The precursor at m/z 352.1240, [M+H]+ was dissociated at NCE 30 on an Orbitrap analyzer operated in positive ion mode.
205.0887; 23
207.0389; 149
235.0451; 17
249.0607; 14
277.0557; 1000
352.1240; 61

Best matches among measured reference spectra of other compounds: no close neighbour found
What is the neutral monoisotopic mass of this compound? 351.1165
Suggest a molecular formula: C15H18FN5O2S
Any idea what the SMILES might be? COCCNC(=O)CSc1nnc2n1CCN2c1ccc(F)cc1
